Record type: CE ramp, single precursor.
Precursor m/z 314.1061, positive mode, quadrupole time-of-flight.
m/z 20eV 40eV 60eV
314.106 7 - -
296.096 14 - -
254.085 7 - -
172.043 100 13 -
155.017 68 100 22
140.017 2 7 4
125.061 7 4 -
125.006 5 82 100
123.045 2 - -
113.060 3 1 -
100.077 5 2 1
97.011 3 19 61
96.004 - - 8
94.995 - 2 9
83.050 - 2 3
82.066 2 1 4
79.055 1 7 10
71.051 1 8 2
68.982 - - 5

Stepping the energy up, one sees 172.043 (C7H10NO2S+) lose its lead to 125.006 (C6H5OS+).
Q: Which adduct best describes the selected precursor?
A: [M+H]+
Q: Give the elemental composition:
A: C14H19NO5S
Q: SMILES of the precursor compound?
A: COCc1csc(C(=O)NC2(CC(=O)O)CCOCC2)c1
Q: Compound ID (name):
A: 2-{4-[4-(methoxymethyl)thiophene-2-amido]oxan-4-yl}acetic acid
